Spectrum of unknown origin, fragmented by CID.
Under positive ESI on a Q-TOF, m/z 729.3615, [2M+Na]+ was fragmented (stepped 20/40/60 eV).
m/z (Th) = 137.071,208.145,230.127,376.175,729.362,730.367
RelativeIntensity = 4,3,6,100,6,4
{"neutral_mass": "353.1852", "precursor_ion": "C38H46N10NaO4+", "fragments": "376.175 C19H23N5NaO2+", "formula": "C19H23N5O2", "rdbe": "11", "smiles": "CCC(C)(NC(=O)c1ccccc1)c1noc(-c2cc(C(C)C)[nH]n2)n1"}
